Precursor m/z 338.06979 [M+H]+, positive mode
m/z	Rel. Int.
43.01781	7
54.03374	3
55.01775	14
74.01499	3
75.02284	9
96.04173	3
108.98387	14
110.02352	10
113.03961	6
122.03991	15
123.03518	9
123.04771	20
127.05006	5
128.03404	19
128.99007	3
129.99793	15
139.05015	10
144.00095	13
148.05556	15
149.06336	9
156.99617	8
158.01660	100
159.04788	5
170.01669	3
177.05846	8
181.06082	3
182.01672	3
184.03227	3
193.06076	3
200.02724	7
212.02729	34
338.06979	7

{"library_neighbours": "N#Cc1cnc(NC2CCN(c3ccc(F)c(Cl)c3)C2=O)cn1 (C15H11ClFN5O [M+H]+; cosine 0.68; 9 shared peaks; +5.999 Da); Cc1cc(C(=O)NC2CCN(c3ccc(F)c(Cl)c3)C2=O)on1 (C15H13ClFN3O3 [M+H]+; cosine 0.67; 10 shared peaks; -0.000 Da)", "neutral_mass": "337.0629", "candidate_formulas": "C15H13ClFN3O3 (-1.3 ppm), C8H12F5N5O2S (-2.0 ppm), C10H22Cl2FN3S2 (+2.6 ppm), C13H13Cl2N7 (+4.6 ppm), C8H18ClF2N5OS2 (+4.7 ppm); 46 CHNOPSFCl formulas within 5 ppm", "formula": "C15H13ClFN3O3", "fragments": "212.02729 C10H8ClFNO+, 158.01660 C7H6ClFN+, 123.04771 C7H6FN+", "rdbe": "10", "smiles": "N(C(=O)C1CN(C(=O)c2cc(C)on2)C1)c1ccc(F)c(Cl)c1", "instrument": "Orbitrap ID-X, MSn scans merged into one pseudo-MS2", "collision_energy": "merged NCE 20/30/40/60"}
